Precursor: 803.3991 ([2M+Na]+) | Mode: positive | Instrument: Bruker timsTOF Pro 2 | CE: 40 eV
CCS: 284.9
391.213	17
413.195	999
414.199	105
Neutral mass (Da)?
390.2056
What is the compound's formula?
C23H26N4O2
Annotate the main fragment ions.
413.195 C23H26N4NaO2+
